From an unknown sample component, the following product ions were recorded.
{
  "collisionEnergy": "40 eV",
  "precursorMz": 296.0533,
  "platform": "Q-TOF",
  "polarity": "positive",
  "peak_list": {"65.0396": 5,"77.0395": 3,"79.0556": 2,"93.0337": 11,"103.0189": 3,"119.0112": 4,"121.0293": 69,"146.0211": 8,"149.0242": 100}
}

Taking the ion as [M+H]+, the neutral mass is 296.0533 - 1.0073 = 295.0460 Da.
How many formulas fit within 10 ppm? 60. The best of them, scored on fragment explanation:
C14H8F3NO3 +1.3 ppm, 100%
C9H6FN7O4 -1.7 ppm, 100%
C11H9N3O7 +6.7 ppm, 100%
NOTE: C14H8F3NO3 and C11H9N3O7 tie on coverage -> reporting C14H8F3NO3 (+1.3 ppm, RDBE 10)
Can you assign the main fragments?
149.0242 C8H5O3+, loss of C6H4F3N
146.0211 C6H3F3N+, loss of C8H6O3
93.0337 C6H5O+, loss of C8H4F3NO2
Fragment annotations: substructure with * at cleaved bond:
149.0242 *C(=O)c1cccc(C(=O)O)c1
146.0211 *Nc1cc(F)c(F)cc1F
Confirmed: O=C(O)c1cccc(C(=O)Nc2cc(F)c(F)cc2F)c1 (C14H8F3NO3).
